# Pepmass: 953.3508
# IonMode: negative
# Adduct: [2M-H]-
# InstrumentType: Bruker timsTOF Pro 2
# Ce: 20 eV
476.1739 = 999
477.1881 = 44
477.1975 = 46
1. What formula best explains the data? C28H23N5O3
2. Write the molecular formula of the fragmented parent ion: C56H45N10O6-
